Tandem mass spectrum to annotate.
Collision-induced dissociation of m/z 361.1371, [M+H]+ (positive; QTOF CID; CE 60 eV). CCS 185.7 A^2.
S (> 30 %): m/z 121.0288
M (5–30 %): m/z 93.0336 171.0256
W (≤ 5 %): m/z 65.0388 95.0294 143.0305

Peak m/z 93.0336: C6H5O+. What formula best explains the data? C19H18F2N2O3. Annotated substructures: amide, lactam, benzene ring. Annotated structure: CN(C(=O)c1ccc(OC(F)F)cc1)C1CCN(c2ccccc2)C1=O. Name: 4-(difluoromethoxy)-N-methyl-N-(2-oxo-1-phenylpyrrolidin-3-yl)benzamide.
